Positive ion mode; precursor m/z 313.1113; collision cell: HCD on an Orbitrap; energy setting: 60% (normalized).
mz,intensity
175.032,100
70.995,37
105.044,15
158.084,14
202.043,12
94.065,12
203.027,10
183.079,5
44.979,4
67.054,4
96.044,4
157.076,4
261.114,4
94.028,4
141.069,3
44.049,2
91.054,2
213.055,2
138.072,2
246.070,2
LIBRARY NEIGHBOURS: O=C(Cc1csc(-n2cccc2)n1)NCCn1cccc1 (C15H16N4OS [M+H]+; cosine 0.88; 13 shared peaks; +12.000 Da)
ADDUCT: [M+H]+
CANDIDATE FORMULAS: C16H16N4OS (-1.5 ppm), C13H14F2N4O3 (+2.0 ppm), C15H20O5S (+2.8 ppm), C8H15ClF2N8O (+4.7 ppm); 23 CHNOPSFCl formulas within 5 ppm
FORMULA: C16H16N4OS
FRAGMENTS: 202.043 C10H8N3S+; 175.032 C9H7N2S+; 94.065 C6H8N+
SMILES: O=C(Cc1csc(-c2ccccn2)n1)NCCn1cccc1
